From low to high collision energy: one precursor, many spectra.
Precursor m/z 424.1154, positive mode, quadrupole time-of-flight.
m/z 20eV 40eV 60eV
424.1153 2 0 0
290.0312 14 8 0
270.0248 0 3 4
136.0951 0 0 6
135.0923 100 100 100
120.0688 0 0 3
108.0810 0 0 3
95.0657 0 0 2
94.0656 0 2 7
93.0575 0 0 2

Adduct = [M+H]+
Formula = C19H17ClF3N5O
Smiles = Cn1ncc2c1CCCC2Nc1cnn(-c2cccc(C(F)(F)F)c2)c(=O)c1Cl
